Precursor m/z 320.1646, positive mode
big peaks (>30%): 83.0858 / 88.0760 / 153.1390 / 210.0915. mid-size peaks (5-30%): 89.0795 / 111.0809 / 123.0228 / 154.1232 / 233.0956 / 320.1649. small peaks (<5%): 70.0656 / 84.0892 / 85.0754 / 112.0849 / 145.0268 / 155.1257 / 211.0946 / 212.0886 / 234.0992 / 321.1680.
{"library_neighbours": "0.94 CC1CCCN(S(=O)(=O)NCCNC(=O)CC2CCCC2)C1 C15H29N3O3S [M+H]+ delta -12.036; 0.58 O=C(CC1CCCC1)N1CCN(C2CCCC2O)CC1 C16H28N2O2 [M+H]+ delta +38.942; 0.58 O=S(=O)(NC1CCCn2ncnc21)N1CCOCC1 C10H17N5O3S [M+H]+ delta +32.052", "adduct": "[M+H]+", "formula": "C13H25N3O4S", "fragments": "210.0915 C6H16N3O3S+, 154.1232 C9H16NO+, 153.1390 C9H17N2+, 88.0760 C4H10NO+, 83.0858 C6H11+", "smiles": "C1CCCC1CC(=O)NCCNS(=O)(=O)N1CCOCC1", "instrument": "Bruker timsTOF Pro 2", "collision_energy": "20/40/60 eV combined", "ccs": "173.4"}
